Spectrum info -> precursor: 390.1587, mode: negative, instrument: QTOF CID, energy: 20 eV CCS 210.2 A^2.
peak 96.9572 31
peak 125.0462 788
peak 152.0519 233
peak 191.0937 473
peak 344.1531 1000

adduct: [M+HCOO]-
neutral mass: 345.1601
candidate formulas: C19H24ClN3O (-0.8 ppm), C17H20FN5O2 (+1.1 ppm), C15H19F4N5 (+8.2 ppm), C12H18F3N9 (-9.4 ppm), C15H30Cl2FNO2 (-9.5 ppm); 47 CHNOPSFCl formulas within 10 ppm
formula: C17H20FN5O2
neutral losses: CH2O2 (formic acid from the adduct) to 344.1531
smiles: Cc1cccc(C(=O)N2CCC(n3cnc(C(N)=O)c3N)CC2)c1F
